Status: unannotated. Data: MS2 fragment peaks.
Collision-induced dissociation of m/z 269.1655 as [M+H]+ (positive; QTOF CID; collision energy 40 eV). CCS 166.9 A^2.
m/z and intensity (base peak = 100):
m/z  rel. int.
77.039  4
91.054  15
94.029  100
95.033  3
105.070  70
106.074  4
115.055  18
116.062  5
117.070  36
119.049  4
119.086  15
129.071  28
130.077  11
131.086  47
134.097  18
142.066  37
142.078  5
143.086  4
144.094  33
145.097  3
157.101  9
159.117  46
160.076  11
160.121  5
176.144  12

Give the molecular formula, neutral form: C17H20N2O
Structural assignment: Cc1ccccc1C1CC(C)N(C(=O)c2ccc[nH]2)C1
